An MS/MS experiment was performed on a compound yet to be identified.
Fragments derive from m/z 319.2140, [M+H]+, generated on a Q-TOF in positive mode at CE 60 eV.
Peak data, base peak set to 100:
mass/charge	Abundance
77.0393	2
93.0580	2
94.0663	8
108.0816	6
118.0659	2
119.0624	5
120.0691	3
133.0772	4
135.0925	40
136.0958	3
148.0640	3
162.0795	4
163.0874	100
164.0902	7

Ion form [M+H]+; neutral M computed as 319.2140 - 1.0073 = 318.2067.
How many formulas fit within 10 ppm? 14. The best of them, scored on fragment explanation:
C10H26N10S +1.5 ppm, 33%
C17H26N4O2 +3.6 ppm, 94%
C12H27ClN8 +6.3 ppm, 68%
C10H23FN10O +8.5 ppm, 39%
C22H26N2 -9.0 ppm, 36%
C17H26N4O2 is favoured by the fragmentation data (+3.6 ppm; RDBE 7).
Formulas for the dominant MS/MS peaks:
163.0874 C9H11N2O+, loss of C8H16N2O
162.0795 C9H10N2O+, loss of C8H17N2O
148.0640 C8H8N2O+, loss of C9H19N2O
135.0925 C8H11N2+, loss of C9H16N2O2
133.0772 C8H9N2+, loss of C9H18N2O2
120.0691 C7H8N2+, loss of C10H19N2O2
119.0624 C7H7N2+, loss of C10H20N2O2
108.0816 C7H10N+, loss of C10H17N3O2
94.0663 C6H8N+, loss of C11H19N3O2
It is 2-(2-methylpropyl)-3-oxo-N-(2,4,6-trimethylpyridin-3-yl)piperazine-1-carboxamide, C17H26N4O2; SMILES string c1(C)nc(C)cc(C)c1NC(=O)N1CCNC(=O)C1CC(C)C.
